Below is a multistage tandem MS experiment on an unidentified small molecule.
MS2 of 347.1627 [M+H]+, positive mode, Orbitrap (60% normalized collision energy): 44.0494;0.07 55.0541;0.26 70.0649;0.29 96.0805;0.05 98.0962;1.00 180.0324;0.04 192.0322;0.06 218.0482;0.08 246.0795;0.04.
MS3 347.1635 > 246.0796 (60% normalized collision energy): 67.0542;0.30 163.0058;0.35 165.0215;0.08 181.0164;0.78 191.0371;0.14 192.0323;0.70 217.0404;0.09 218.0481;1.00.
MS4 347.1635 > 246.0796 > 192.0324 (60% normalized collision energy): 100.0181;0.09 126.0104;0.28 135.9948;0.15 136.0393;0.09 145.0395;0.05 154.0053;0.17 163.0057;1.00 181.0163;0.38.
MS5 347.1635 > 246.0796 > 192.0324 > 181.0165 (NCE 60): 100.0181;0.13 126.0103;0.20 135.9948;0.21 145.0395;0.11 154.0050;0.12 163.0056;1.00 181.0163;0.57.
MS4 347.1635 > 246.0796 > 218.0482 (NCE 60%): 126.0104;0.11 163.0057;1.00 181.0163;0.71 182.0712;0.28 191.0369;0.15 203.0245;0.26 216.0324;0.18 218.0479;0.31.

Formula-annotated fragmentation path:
C18H24ClN4O+ -(C5H11NO)-> C13H13ClN3+ -(C4H6)-> C9H7ClN3+
C18H24ClN4O+ -(C5H11NO)-> C13H13ClN3+ -(C2H4)-> C11H9ClN3+
{"formula": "C18H23ClN4O", "smiles": "C1CC(Nc2ccc3cc(Cl)cnc3n2)CCN1CC1CCOC1"}
